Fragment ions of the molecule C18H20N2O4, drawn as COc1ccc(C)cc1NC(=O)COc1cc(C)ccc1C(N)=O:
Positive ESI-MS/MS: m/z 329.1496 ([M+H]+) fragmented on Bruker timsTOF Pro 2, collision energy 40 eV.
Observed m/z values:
(77.0387, 0.06)|(79.0545, 0.04)|(91.0544, 0.18)|(93.0701, 0.10)|(107.0489, 0.06)|(109.0651, 0.06)|(120.0807, 0.04)|(121.0651, 0.31)|(133.0525, 0.05)|(134.0601, 0.09)
(135.0446, 1.00)|(135.0681, 0.16)|(137.0598, 0.16)|(146.0604, 0.11)|(147.0678, 0.09)|(148.0758, 0.36)|(150.0918, 0.47)|(163.0629, 0.07)|(165.0554, 0.17)|(254.1175, 0.08)
